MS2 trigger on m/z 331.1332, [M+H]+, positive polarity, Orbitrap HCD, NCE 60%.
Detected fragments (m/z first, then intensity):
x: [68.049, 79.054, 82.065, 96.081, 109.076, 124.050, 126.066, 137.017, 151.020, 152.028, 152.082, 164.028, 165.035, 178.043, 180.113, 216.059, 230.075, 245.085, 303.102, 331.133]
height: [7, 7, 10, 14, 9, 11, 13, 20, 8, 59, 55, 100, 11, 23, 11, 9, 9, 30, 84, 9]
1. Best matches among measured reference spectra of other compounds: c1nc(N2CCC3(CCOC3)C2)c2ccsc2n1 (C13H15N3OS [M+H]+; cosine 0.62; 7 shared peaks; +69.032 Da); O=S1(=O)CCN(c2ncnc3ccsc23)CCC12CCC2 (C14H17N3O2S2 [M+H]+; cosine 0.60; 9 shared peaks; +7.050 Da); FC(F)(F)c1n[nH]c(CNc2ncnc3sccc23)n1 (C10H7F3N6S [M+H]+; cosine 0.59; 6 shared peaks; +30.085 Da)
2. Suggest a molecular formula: C15H18N6OS
3. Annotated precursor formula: C15H19N6OS+
4. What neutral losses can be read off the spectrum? C2H4 (ethylene) to 303.102
5. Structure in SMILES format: c12ccsc1c(N1CCC(c3n[nH]c(=O)n3CC)CC1)ncn2
